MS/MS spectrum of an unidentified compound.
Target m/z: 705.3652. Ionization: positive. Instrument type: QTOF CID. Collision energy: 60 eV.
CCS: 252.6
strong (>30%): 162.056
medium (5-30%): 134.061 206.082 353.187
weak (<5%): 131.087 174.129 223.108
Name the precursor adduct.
[2M+H]+
Based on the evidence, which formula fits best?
C21H24N2O3
What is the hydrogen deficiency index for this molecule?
11
Which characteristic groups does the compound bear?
amide; benzene ring; morpholine
Exam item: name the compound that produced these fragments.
N-{3-[2-(2-phenylethyl)morpholine-4-carbonyl]phenyl}acetamide
Suggested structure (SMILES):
CC(=O)Nc1cccc(C(=O)N2CCOC(CCc3ccccc3)C2)c1
